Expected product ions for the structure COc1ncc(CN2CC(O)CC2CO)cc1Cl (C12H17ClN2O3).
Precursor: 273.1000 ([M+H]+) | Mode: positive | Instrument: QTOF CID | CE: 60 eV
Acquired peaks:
# abundant [30-100%]
87.0002
# less abundant [5-30%]
128.0263 [C6H7ClN+], 156.0216 [C7H7ClNO+]
# low abundance [0-5%]
114.9948, 93.0576 [C6H7N+], 99.0000, 92.0500 [C6H6N+], 127.0189
Ion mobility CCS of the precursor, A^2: 162.1
